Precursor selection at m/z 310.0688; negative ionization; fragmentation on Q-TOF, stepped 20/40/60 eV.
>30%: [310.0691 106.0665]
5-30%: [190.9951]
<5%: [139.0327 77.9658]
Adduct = [M-H]-
Candidate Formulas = C10H13ClF3N5O (0.0 ppm), C13H17N3O2S2 (-0.5 ppm), C21H10FNO (+4.6 ppm), C10H15F6NOS (-5.7 ppm); 60 CHNOPSFCl formulas within 10 ppm
Formula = C13H17N3O2S2
Fragments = 190.9951 C5H7N2O2S2-; 106.0665 C7H8N-; 77.9658 NO2S-
Groups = sulfonamide; pyridine; thiazole
Smiles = Cc1nc(C)c(S(=O)(=O)NCCc2ccncc2C)s1
